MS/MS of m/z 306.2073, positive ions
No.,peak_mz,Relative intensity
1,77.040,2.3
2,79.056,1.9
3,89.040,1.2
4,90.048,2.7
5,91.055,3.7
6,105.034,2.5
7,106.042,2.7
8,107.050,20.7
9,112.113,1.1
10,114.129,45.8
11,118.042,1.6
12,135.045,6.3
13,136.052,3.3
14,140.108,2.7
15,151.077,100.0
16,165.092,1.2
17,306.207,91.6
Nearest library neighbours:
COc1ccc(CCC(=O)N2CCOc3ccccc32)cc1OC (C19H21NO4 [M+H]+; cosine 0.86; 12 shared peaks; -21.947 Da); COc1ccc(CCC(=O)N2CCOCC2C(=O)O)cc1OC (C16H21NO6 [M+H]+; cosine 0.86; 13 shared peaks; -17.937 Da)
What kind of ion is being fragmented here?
[M+H]+
Neutral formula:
C18H27NO3
What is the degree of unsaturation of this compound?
6
Molecular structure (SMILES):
COc1ccc(CCC(=O)N2CCCCCCC2)cc1OC
Instrument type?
Bruker timsTOF Pro 2
CE:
stepped 20/40/60 eV
Collision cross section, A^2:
177.1
